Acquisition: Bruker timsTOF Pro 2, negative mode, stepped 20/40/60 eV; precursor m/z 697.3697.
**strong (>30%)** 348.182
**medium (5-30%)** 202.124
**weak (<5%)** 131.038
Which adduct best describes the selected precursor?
[2M-H]-
Monoisotopic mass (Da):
349.1889
Molecular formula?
C19H27NO5
SMILES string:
CC(C)CC(NC(=O)c1ccccc1COC1CCOCC1)C(=O)O
